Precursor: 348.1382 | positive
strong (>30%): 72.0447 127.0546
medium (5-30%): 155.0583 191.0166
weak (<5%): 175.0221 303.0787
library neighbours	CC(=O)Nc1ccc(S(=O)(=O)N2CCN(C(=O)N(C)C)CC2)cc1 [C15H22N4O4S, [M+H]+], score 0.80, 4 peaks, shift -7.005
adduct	[M+H]+
candidate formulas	C17H21N3O3S (+1.6 ppm), C15H23F2N3S2 (+2.2 ppm), C16H23ClFNO4 (+2.8 ppm), C20H17F4N (+3.5 ppm); 72 CHNOPSFCl formulas within 10 ppm
formula	C17H21N3O3S
precursor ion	C17H22N3O3S+
smiles	c12ccccc1ccc(S(=O)(=O)N1CCN(C(=O)N(C)C)CC1)c2
instrument	Bruker timsTOF Pro 2
collision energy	40 eV
ccs	178.7
